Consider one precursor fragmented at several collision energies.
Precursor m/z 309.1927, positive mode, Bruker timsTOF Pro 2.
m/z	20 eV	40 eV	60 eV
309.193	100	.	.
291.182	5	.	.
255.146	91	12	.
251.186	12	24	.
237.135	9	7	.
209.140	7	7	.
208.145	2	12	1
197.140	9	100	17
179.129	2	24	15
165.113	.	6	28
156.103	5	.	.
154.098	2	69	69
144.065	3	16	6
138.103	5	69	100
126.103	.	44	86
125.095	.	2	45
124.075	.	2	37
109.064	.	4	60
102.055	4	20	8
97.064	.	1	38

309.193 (C15H25N4O3+) is most intense at low collision energy but is overtaken by 138.103 (C7H12N3+) at high collision energy.
1. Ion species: [M+H]+
2. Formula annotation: C15H24N4O3
3. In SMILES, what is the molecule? CCCc1n[nH]c(C2CN(C(=O)COCC3CC3)CCO2)n1
4. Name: 2-(cyclopropylmethoxy)-1-[2-(3-propyl-1H-1,2,4-triazol-5-yl)morpholin-4-yl]ethan-1-one
